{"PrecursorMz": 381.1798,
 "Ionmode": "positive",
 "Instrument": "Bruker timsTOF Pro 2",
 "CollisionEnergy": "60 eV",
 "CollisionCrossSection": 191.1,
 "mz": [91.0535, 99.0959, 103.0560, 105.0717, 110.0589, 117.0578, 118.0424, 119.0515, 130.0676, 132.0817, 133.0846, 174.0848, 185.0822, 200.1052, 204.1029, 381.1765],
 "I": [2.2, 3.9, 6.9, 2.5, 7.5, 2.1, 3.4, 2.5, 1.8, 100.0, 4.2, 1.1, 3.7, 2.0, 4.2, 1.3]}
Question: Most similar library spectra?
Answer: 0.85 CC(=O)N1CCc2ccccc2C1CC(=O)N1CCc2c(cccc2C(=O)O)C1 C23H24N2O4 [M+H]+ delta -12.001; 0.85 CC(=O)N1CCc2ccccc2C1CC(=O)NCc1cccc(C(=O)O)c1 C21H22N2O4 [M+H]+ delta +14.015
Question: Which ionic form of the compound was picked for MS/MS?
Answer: [M+Na]+
Question: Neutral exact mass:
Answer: 358.1893
Question: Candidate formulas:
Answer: C15H29F3N2O2S (+1.1 ppm), C20H26N2O4 (+3.7 ppm), C17H30N2O4S (-5.7 ppm); 54 CHNOPSFCl formulas within 10 ppm
Question: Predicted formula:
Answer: C20H26N2O4
Question: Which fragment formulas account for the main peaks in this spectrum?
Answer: 132.0817 C9H10N+, 103.0560 C8H7+
Question: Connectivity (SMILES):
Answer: CC(=O)N1CCc2ccccc2C1CC(=O)N1CC(C(=O)O)CC1(C)C
